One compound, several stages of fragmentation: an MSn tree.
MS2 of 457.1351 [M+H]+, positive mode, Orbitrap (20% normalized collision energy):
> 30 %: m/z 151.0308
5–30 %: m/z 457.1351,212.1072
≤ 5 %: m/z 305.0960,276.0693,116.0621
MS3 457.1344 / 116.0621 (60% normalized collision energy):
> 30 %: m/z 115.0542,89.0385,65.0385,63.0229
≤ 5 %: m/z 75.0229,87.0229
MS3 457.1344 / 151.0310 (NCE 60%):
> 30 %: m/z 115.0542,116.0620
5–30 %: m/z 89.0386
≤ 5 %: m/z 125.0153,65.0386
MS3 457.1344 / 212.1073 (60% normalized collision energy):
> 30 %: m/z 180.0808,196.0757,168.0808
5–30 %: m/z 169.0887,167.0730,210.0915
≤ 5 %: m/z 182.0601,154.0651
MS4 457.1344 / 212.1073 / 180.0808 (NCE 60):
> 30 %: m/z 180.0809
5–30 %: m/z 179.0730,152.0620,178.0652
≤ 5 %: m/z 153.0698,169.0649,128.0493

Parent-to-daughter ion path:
C24H26ClN2O3S+, minus C15H18ClN2O3S gives C9H8+
C24H26ClN2O3S+, minus C15H18N2O3S gives C9H8Cl+
FORMULA	C24H25ClN2O3S
CLASS	Benzenoids > Benzene and substituted derivatives > Sulfanilides
SMILES	COc1ccc(S(=O)(=O)Nc2ccccc2CN(C)CC=Cc2ccc(Cl)cc2)cc1
NAME	kn-92
